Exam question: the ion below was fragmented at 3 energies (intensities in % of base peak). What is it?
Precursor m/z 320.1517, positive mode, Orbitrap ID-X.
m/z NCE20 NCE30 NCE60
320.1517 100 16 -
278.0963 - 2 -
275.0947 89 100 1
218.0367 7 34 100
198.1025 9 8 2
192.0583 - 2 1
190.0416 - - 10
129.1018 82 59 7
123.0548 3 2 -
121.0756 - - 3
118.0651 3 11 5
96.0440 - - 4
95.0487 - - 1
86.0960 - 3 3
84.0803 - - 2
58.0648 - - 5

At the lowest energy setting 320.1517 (C17H23ClN3O+) is the base peak; at the highest, 218.0367 (C12H9ClNO+) is.
ADDUCT: [M+H]+
FRAGMENTS: 275.0947 C15H16ClN2O+, 218.0367 C12H9ClNO+, 190.0416 C11H9ClN+, 129.1018 C6H13N2O+
FORMULA: C17H22ClN3O
SMILES: CN(C)CCCNC(=O)c1cc(-c2ccc(Cl)cc2)cn1C
NAME: 4-(4-chlorophenyl)-N-[3-(dimethylamino)propyl]-1-methyl-1H-pyrrole-2-carboxamide
